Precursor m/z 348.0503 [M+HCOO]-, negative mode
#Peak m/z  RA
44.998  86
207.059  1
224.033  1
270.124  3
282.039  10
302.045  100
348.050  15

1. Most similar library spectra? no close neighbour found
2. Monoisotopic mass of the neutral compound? 303.0534
3. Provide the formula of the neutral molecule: C10H11ClFN5O3
4. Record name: Clofarabine
5. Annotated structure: Nc1nc(Cl)nc2c1ncn2C1OC(CO)C(O)C1F
6. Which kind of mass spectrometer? Orbitrap ID-X
7. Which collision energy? NCE 15%
